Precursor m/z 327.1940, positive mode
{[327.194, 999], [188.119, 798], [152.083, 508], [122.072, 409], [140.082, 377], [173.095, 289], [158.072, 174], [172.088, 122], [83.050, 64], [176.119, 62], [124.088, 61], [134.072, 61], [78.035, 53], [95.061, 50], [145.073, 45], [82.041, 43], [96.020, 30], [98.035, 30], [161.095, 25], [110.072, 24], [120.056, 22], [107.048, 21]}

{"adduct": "[M+H]+", "candidate_formulas": "C14H23FN6O2 (+0.2 ppm), C17H22N6O (+3.7 ppm), C19H28F2S (-3.8 ppm), C21H26O3 (-4.5 ppm), C19H31ClS (+9.9 ppm); 31 CHNOPSFCl formulas within 10 ppm", "formula": "C17H22N6O", "fragments": "188.119 C11H14N3+; 176.119 C10H14N3+; 172.088 C10H10N3+; 158.072 C9H8N3+; 152.083 C7H10N3O+; 140.082 C6H10N3O+; 122.072 C6H8N3+; 83.050 C5H7O+", "smiles": "CC(C)(C)c1ccc(C#N)c(NCC2CCOC2c2ncn[nH]2)n1", "instrument": "Bruker timsTOF Pro 2", "collision_energy": "20/40/60 eV combined", "ccs": "177.8"}
